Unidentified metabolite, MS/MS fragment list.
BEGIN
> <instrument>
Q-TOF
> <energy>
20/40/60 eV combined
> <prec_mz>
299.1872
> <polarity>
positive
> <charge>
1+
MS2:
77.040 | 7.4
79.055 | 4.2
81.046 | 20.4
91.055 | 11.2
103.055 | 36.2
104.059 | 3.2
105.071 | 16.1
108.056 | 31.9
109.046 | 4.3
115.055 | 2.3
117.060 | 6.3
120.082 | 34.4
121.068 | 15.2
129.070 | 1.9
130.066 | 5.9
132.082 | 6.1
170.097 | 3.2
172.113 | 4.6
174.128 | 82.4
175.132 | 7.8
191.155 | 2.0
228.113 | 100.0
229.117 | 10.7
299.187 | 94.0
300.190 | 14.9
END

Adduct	[M+H]+
Formula	C17H22N4O
Name	N-[1-phenyl-2-(pyrrolidin-1-yl)ethyl]-2-(1H-pyrazol-5-yl)acetamide
Smiles	O=C(Cc1ccn[nH]1)NC(CN1CCCC1)c1ccccc1
